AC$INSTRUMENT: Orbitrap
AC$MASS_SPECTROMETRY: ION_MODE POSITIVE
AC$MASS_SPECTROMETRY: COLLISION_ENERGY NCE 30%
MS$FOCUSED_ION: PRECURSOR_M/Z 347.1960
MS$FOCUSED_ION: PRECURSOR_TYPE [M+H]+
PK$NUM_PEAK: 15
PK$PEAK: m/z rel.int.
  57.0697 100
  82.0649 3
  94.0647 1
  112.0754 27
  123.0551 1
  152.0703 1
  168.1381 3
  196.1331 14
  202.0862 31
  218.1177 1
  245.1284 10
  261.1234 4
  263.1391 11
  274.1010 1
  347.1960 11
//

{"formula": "C19H26N2O4", "groups": "amide, benzene ring, piperidine", "smiles": "N(C(=O)C1CCN(C(=O)C(C)(C)C)CC1)c1ccc2c(c1)OCCO2"}
